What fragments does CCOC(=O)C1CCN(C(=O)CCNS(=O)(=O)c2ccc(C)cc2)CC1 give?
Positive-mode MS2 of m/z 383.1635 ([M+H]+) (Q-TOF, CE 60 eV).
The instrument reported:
> 30 % at m/z 91.054 [C7H7+].
5–30 % at m/z 84.081 [C5H10N+]; 112.076 [C6H10NO+]; 139.022 [C7H7OS+]; 155.017 [C7H7O2S+]; 158.118 [C8H16NO2+].
≤ 5 % at m/z 65.039 [C5H5+]; 67.054 [C5H7+]; 77.039 [C6H5+]; 82.065 [C5H8N+]; 94.065 [C6H8N+]; 111.026 [C6H7S+].
CCS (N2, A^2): 190.5
